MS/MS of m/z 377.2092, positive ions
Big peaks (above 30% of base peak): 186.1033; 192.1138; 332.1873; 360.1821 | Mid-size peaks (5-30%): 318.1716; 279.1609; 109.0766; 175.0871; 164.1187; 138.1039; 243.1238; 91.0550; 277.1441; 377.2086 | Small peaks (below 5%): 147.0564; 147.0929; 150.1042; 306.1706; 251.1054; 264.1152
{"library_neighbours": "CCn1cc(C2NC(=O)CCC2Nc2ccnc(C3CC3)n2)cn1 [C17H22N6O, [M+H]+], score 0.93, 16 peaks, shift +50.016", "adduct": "[M+H]+", "candidate_formulas": "C19H33ClO5 (+0.7 ppm), C20H37ClS2 (-1.6 ppm), C21H24N6O (+2.0 ppm); 58 CHNOPSFCl formulas within 10 ppm", "formula": "C21H24N6O", "neutral_losses": "CH3NO (formamide (or NH3 + CO)) to 332.1873", "smiles": "CCn1cc(C2NC(=O)CCC2Nc2ccnc(Cc3ccccc3)n2)cn1", "name": "(5R,6S)-5-[(2-benzylpyrimidin-4-yl)amino]-6-(1-ethyl-1H-pyrazol-4-yl)piperidin-2-one", "instrument": "Bruker timsTOF Pro 2", "collision_energy": "40 eV", "ccs": "199.3"}
